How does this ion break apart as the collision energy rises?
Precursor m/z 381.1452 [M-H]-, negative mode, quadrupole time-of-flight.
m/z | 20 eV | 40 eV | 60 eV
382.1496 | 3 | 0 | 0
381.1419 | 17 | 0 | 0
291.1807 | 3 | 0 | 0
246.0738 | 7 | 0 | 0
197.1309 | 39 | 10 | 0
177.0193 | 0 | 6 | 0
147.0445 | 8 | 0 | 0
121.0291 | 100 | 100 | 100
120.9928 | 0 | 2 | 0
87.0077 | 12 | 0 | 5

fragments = 121.0291 C7H5O2-
formula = C21H22N2O5
smiles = COc1ccccc1N1CC(C(=O)N2CCOc3cc(O)ccc3C2)CC1=O
